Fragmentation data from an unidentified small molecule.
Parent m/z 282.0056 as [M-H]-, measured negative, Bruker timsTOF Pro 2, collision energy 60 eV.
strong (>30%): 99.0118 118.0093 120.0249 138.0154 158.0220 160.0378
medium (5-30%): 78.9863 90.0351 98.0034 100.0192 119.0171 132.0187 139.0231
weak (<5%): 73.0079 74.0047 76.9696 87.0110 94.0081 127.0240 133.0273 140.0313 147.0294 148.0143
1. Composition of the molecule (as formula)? C9H8F3NO4S
2. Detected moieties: carboxylic acid, aniline nitrogen, sulfonamide, benzene ring, trifluoromethyl
3. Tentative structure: CS(=O)(=O)Nc1cc(C(=O)O)cc(C(F)(F)F)c1
